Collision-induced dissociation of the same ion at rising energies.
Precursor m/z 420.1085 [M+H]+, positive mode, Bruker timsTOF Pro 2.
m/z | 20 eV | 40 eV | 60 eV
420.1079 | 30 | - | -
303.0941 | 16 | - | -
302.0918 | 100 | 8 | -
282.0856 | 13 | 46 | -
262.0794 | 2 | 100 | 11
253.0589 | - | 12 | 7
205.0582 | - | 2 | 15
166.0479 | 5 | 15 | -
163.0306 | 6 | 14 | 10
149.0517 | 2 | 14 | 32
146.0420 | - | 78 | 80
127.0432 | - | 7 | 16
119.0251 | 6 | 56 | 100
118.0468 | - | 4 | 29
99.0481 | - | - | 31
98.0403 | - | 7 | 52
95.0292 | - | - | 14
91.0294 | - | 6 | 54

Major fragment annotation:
166.0479 C6H7F3NO+; 163.0306 C8H4FN2O+; 118.0468 C5H6F2N+; 95.0292 C6H4F+; 91.0294 C5H3N2+
What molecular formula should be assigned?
C19H13F4N5O2
Structural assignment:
N#Cc1ccc(C(=O)N2CCC(c3nc(-c4cccc(F)c4)no3)(C(F)(F)F)C2)[nH]1
